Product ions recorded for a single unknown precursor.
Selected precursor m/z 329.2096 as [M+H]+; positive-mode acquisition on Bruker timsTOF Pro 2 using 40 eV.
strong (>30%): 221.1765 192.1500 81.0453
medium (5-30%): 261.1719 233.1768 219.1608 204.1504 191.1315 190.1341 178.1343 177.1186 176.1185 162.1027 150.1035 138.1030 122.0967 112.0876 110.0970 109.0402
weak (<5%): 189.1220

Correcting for [M+H]+, the parent compound comes out at 329.2096 - 1.0073 = 328.2023 Da.
Even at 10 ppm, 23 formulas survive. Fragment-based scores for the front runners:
C14H25FN6O2 +0.1 ppm, 95%
C17H24N6O +3.5 ppm, 97%
C14H28N6OS -6.7 ppm, 95%
Note: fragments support C17H24N6O best. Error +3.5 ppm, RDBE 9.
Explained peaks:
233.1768 C13H21N4+, loss of C4H4N2O
221.1765 C12H21N4+, loss of C5H4N2O
204.1504 C12H18N3+, loss of C5H7N3O
192.1500 C11H18N3+, loss of C6H7N3O
112.0876 C5H10N3+, loss of C12H15N3O
109.0402 C5H5N2O+, loss of C12H20N4
81.0453 C4H5N2+, loss of C13H20N4O
Candidate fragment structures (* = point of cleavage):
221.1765 *N1CC(c2nc(C(C)C)n[nH]2)C(C2CC2)C1
204.1504 *CC(c1nc(C(C)C)n[nH]1)C(C*)C1CC1
112.0876 *c1nc(C(C)C)n[nH]1
109.0402 *C(=O)Cn1cccn1
Everything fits CC(C)c1n[nH]c(C2CN(C(=O)Cn3cccn3)CC2C2CC2)n1, a C17H24N6O molecule.
Similar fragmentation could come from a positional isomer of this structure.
